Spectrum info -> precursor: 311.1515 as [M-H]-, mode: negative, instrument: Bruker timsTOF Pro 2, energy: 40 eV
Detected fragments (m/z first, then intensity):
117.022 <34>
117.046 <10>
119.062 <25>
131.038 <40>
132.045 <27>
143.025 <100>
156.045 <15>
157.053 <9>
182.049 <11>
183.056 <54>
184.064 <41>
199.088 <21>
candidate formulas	C8H22FN8O2P (+0.1 ppm), C17H20N4O2 (+0.5 ppm), C11H22F2N4O4 (-6.8 ppm), C15H19F3N4 (+8.3 ppm); 31 CHNOPSFCl formulas within 10 ppm
formula	C17H20N4O2
fragments	199.088 C12H11N2O-, 184.064 C11H8N2O-, 183.056 C11H7N2O-, 182.049 C11H6N2O-, 156.045 C10H6NO-, 143.025 C8H3N2O-, 132.045 C8H6NO-, 119.062 C7H7N2-
rdbe	10
groups	methoxy, tertiary amine, nitrile, benzene ring, pyrrolidine, imidazole
smiles	COc1cc(CN2CC(OC)CC2c2ncc[nH]2)ccc1C#N
name	4-{[(4R)-2-(1H-imidazol-2-yl)-4-methoxypyrrolidin-1-yl]methyl}-2-methoxybenzonitrile
